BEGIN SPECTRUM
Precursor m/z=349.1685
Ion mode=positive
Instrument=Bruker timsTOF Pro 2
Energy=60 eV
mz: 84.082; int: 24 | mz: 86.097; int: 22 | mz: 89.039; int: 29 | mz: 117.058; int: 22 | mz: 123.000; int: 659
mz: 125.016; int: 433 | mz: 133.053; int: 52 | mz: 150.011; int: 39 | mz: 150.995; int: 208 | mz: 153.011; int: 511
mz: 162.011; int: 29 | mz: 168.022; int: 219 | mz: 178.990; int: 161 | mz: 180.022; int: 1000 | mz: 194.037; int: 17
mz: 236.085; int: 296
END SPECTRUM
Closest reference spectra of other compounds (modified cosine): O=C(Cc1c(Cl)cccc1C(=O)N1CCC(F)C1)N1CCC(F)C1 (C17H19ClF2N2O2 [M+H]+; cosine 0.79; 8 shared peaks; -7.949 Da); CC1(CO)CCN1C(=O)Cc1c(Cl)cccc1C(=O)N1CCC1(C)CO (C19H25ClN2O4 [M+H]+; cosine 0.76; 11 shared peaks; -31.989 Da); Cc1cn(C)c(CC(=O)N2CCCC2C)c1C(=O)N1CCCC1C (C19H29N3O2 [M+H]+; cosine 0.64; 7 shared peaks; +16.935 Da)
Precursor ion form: [M+H]+
Neutral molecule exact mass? 348.1605
Predicted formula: C19H25ClN2O2
Formula, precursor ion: C19H26ClN2O2+
Fragmentation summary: 236.085 C13H15ClNO+, 180.022 C9H7ClNO+, 178.990 C9H4ClO2+, 168.022 C8H7ClNO+, 153.011 C8H6ClO+, 150.995 C8H4ClO+, 125.016 C7H6Cl+, 123.000 C7H4Cl+
Which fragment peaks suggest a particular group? 125.016 = chlorobenzyl, 84.082 = tetrahydropyridinium (piperidine type)
Putative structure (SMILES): C(=O)(c1cccc(Cl)c1CC(=O)N1CCCCC1)N1CCCCC1
Known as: 2-[2-chloro-6-(piperidine-1-carbonyl)phenyl]-1-(piperidin-1-yl)ethan-1-one
